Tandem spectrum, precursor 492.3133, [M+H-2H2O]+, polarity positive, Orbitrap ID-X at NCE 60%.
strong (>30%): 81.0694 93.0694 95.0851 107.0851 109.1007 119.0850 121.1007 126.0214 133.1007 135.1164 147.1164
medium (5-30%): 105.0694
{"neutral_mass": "527.3281", "formula": "C28H49NO6S", "groups": "amide, alcohol, sulfonic acid, steroid-type tetracycle", "smiles": "C12C(O)C(CC)C3CC(O)CCC3(C)C1CCC1(C)C(C(C)CCC(=O)NCCS(=O)(=O)O)CCC21", "name": "Tauro-Obeticholic acid"}
